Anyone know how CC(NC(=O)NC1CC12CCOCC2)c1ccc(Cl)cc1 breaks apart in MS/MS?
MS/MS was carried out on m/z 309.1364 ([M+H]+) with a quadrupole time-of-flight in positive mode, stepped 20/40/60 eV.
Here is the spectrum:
strong (>30%): 103.055 [C8H7+] 111.081 [C7H11O+] 128.108 [C7H14NO+] 139.032 [C8H8Cl+]
medium (5-30%): 77.039 [C6H5+] 81.071 [C6H9+] 82.067 [C5H8N+] 93.071 [C7H9+] 110.097 [C7H12N+] 309.138 [C16H22ClN2O2+]
weak (<5%): 79.055 [C6H7+] 91.055 [C7H7+] 98.097 [C6H12N+] 171.113 [C8H15N2O2+]
CCS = 170.9
